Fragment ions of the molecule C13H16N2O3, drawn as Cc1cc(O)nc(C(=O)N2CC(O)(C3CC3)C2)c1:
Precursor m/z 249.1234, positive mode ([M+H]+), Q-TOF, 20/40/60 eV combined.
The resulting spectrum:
# W, 0-5%
126.056 154.050 214.087
# M, 5-30%
80.050 163.051 231.113
# S, 30-100%
108.045 136.040 249.124
Ion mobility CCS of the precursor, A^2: 158.1
